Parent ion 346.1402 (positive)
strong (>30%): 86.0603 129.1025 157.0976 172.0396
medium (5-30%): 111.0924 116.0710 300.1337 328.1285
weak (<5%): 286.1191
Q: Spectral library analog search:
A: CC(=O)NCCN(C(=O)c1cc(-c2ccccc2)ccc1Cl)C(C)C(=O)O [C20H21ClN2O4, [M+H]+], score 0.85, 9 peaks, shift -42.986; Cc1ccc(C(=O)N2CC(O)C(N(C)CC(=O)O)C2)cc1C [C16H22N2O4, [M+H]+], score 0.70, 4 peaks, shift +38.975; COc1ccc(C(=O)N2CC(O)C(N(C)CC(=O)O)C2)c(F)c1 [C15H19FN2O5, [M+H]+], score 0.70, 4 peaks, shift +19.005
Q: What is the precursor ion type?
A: [M+H]+
Q: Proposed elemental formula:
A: C17H19N3O5
Q: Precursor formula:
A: C17H20N3O5+
Q: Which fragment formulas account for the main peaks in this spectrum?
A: 172.0396 C10H6NO2+; 157.0976 C7H13N2O2+; 129.1025 C6H13N2O+
Q: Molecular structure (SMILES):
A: N(CCNC(C)=O)(C(=O)c1ccc(-c2cnco2)cc1)C(C)C(=O)O
Q: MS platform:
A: Bruker timsTOF Pro 2
Q: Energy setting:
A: 20 eV
Q: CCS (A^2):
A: 183.3
